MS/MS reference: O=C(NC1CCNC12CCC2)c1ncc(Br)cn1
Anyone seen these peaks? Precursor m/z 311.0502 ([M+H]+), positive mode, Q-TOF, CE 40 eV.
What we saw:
major (over 30%): m/z 82.0651	110.0968
moderate (5 to 30%): m/z 81.0698	156.9404	184.9344	201.9614
